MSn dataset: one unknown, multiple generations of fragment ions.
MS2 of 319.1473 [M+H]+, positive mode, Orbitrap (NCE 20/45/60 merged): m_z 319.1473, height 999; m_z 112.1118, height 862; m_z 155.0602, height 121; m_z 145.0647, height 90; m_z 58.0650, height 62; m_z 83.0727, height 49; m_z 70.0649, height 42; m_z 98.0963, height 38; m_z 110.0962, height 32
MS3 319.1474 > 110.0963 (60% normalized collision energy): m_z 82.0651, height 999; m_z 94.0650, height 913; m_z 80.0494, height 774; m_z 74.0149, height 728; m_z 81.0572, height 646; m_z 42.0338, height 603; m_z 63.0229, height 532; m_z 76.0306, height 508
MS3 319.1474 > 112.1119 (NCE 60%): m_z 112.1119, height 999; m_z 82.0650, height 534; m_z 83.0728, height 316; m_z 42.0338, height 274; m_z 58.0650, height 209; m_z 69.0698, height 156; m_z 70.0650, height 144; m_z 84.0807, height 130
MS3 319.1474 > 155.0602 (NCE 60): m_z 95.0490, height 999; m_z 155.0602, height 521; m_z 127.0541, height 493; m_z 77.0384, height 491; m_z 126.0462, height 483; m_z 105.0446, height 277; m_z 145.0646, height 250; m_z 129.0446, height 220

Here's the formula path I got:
C17H23N2O2S+ -(C10H11NO2S)-> C7H12N+
C17H23N2O2S+ -(C10H9NO2S)-> C7H14N+
Give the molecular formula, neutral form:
C17H22N2O2S
Give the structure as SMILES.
CN1CCC(CNS(=O)(=O)c2cccc3ccccc23)CC1
